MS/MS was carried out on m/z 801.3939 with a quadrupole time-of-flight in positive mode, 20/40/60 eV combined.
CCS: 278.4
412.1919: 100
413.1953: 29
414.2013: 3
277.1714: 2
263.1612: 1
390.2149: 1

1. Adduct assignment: [2M+Na]+
2. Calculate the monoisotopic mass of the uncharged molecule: 389.2027
3. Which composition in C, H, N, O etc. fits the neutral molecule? C20H25F2N5O
4. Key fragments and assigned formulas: 412.1919 C20H25F2N5NaO+
5. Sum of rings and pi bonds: 10
6. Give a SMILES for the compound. CCC(c1ccc(F)cc1F)N1CCN(c2ccc(C(=O)N(C)C)nn2)CC1
